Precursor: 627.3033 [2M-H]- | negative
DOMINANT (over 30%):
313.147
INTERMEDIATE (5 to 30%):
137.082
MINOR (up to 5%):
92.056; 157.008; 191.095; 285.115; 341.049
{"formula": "C17H19FN4O", "fragments": "313.147 C17H18FN4O-, 137.082 C6H9N4-", "smiles": "c1nnc(C2CCN(C(=O)C3CCC3c3ccc(F)cc3)C2)[nH]1", "instrument": "Bruker timsTOF Pro 2", "collision_energy": "20/40/60 eV combined", "ccs": "247.8"}
